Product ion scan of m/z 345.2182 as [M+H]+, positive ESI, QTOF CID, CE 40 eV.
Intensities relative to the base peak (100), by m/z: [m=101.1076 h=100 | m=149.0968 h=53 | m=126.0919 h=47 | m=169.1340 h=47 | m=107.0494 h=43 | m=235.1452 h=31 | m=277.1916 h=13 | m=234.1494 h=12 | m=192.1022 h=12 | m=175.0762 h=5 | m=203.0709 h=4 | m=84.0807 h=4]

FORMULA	C20H28N2O3
SMILES	CC(C)Oc1cccc(CC(=O)N2CCCN(C(=O)C3CC3)CC2)c1
